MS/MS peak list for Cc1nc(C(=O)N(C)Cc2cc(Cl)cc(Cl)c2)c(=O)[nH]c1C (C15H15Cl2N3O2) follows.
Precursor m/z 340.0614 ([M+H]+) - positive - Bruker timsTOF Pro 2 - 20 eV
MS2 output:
peak_mz <- c(123.056, 151.051, 158.977, 164.082, 190.019, 283.041, 309.020, 340.062)
ab <- c(12, 57, 21, 7, 28, 8, 10, 100)
Ion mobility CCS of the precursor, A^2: 176.6
